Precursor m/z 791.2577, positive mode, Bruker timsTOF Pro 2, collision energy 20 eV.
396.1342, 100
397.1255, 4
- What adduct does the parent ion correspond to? [2M+H]+
- How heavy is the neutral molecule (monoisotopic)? 395.1257
- Write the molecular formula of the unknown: C19H17F4N3O2
- Assign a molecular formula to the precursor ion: C38H35F8N6O4+
